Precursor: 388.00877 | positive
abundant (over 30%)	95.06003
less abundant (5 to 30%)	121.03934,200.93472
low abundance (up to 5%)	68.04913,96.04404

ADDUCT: [M+H]+
NEUTRAL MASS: 387.0019
FORMULA: C17H11BrFN3O2
NAME: ERK5-IN-2
SMILES: O=C(Nc1cccnc1)c1cc(C(=O)c2c(F)cccc2Br)c[nH]1
INSTRUMENT: Orbitrap ID-X
COLLISION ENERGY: NCE 60
